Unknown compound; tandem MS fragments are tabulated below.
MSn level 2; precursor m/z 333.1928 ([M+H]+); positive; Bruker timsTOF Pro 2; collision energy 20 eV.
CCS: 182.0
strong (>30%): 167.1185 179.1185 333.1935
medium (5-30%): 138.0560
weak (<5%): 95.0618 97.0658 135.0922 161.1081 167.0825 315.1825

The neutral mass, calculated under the [M+H]+ assumption, is 333.1928 - 1.0073 = 332.1855 Da.
Accurate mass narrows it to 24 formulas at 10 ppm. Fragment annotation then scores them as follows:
C10H24N10OS 0.0 ppm, 100%
C17H24N4O3 +2.1 ppm, 100%
C11H25N8O2P +5.2 ppm, 100%
C10H21FN10O2 +6.7 ppm, 100%
Candidate C17H24N4O3 preferred (+2.1 ppm, RDBE 8); candidates such as C10H24N10OS achieve the same coverage only with more heteroatom kinds.
How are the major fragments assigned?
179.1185 C10H15N2O+, loss of C7H10N2O2
167.1185 C9H15N2O+, loss of C8H10N2O2
138.0560 C7H8NO2+, loss of C10H17N3O
97.0658 C6H9O+, loss of C11H16N4O2
Which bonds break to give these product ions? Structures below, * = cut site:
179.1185 *CC1CCCOC1c1ccnn1C
167.1185 *C1CCCOC1c1ccnn1C
138.0560 *C(=O)c1conc1C(C)C
97.0658 *CC1CCCOC1*
Pretty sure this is CC(C)c1nocc1C(=O)NCC1CCCOC1c1ccnn1C - formula checks out as C17H24N4O3.
